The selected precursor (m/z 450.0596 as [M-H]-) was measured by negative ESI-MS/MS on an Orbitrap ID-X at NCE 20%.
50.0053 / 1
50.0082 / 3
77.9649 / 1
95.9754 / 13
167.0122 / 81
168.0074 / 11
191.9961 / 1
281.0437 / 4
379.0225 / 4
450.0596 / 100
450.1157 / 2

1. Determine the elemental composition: C13H18ClN7O7S
2. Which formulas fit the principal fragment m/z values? 379.0225 C10H12ClN6O6S-, 95.9754 H2NO3S-
3. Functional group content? amide, alcohol, primary amine, sulfonamide, imidazole, pyrimidine, aryl chloride
4. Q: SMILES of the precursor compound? CC(N)C(=O)NS(=O)(=O)OCC1OC(n2cnc3c(N)nc(Cl)nc32)C(O)C1O
5. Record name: Ascamycin
6. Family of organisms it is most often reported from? Streptomycetaceae
